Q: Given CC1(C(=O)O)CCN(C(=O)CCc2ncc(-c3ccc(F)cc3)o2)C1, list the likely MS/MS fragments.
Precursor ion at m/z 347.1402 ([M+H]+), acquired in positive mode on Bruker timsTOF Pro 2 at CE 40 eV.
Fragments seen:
121.0457[33]
135.0617[4]
176.0514[100]
190.0671[7]
218.0621[40]
Ion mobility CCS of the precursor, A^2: 185.3
